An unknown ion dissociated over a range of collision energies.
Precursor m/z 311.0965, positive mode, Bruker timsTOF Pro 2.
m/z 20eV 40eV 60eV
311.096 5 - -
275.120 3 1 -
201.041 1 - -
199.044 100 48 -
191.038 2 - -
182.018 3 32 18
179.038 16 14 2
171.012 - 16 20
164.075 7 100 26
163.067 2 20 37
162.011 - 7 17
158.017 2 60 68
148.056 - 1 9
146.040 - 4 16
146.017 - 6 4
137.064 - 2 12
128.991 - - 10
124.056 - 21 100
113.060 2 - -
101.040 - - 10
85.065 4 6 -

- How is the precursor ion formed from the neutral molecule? [M+H]+
- Label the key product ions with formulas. 199.044 C9H9ClFN2+; 164.075 C9H9FN2+; 163.067 C9H8FN2+
- Give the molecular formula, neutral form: C15H16ClFN2O2
- Inferred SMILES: Fc1cccc(Cl)c1CCc1noc(C2CCCOC2)n1
